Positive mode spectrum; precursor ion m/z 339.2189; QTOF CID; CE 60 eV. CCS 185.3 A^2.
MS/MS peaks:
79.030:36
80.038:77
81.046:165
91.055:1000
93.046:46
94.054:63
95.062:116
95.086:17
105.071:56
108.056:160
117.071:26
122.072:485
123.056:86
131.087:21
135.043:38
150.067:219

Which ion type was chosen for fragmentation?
[M+H]+
MolecularFormula:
C20H26N4O
Fragmentation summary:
150.067 C7H8N3O+, 122.072 C6H8N3+, 108.056 C5H6N3+, 105.071 C8H9+, 93.046 C5H5N2+, 91.055 C7H7+, 81.046 C4H5N2+, 80.038 C4H4N2+
Neutral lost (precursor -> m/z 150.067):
C13H19N
Substructure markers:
91.055 = benzyl/tropylium
Can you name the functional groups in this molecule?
amide, benzene ring
2D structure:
CN(CC(=O)NC(c1ccccc1)C1CCCCC1)c1cnccn1
